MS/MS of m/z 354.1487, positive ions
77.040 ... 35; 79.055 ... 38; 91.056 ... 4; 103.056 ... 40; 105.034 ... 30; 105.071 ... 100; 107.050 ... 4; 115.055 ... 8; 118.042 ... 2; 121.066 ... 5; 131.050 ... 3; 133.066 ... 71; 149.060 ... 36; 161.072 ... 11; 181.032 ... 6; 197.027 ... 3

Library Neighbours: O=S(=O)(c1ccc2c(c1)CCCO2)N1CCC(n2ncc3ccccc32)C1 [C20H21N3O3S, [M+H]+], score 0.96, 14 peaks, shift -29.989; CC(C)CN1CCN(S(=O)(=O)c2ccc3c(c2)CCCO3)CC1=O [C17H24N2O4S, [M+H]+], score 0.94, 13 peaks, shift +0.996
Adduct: [M+H]+
Candidate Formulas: C16H23N3O4S (+1.4 ppm), C8H23Cl2F2N9 (-2.1 ppm), C15H28ClNO4S (-3.8 ppm), C17H24NO5P (+6.3 ppm); 65 CHNOPSFCl formulas within 10 ppm
Formula: C16H23N3O4S
Fragments: 133.066 C9H9O+, 105.071 C8H9+, 103.056 C8H7+, 79.055 C6H7+, 77.040 C6H5+
Smiles: CCNC(=O)N1CCC(NS(=O)(=O)c2ccc3c(c2)CCCO3)C1
Name: 3-(3,4-dihydro-2H-1-benzopyran-6-sulfonamido)-N-ethylpyrrolidine-1-carboxamide
Instrument: Bruker timsTOF Pro 2
Collision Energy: 60 eV
Ccs: 183.7
